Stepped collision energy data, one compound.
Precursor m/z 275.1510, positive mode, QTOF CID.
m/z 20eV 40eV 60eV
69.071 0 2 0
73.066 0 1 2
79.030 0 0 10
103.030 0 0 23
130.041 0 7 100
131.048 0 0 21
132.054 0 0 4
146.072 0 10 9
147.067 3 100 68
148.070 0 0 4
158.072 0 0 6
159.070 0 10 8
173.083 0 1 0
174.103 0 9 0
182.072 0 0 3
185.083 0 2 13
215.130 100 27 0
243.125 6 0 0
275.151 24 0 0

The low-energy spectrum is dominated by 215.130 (C12H15N4+), the high-energy spectrum by 130.041 (C7H4N3+).
adduct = [M+H]+
fragments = 215.130 C12H15N4+, 147.067 C7H7N4+, 130.041 C7H4N3+
formula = C14H18N4O2
name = methyl 3,3-dimethyl-2-({pyrido[2,3-b]pyrazin-6-yl}amino)butanoate
smiles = C(=O)(OC)C(Nc1ccc2nccnc2n1)C(C)(C)C
